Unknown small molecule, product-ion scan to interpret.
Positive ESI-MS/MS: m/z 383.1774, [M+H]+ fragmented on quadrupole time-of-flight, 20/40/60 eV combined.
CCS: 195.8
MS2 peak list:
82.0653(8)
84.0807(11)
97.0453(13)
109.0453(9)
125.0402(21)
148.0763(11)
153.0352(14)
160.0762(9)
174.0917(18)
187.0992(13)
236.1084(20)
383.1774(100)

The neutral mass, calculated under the [M+H]+ assumption, is 383.1774 - 1.0073 = 382.1701 Da.
Mass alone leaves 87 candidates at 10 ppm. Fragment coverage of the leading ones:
C15H23FN8OS +0.4 ppm, 100%
C19H24F2N2O4 -0.8 ppm, 86%
C22H23FN2O3 +2.2 ppm, 100%
C12H24F2N8O2S -2.6 ppm, 94%
C12H21F3N8O3 +3.3 ppm, 94%
Result: C22H23FN2O3 (+2.2 ppm, RDBE 12). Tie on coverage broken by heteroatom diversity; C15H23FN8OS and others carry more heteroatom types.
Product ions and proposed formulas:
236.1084 C13H15FNO2+, loss of C9H9NO
187.0992 C12H13NO+, loss of C10H11FNO2
174.0917 C11H12NO+, loss of C11H12FNO2
153.0352 C8H6FO2+, loss of C14H18N2O
125.0402 C7H6FO+, loss of C15H18N2O2
Interpreted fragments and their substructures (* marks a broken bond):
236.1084 *C1CCN(C(C(=O)O)c2ccccc2F)CC1
153.0352 *C(C(=O)O)c1ccccc1F
Hence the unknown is c12ccc(OC)cc1c(C1CCN(C(C(=O)O)c3ccccc3F)CC1)c[nH]2, corresponding to C22H23FN2O3.
